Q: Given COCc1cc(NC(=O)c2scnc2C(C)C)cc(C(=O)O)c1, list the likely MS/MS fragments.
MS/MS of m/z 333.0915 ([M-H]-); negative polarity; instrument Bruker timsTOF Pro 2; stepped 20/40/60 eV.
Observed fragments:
30-100%: m/z 99.0255; 333.0901; 206.0468; 162.0554; 126.0388
5-30%: m/z 289.0986; 84.0035
Collision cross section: 205.3
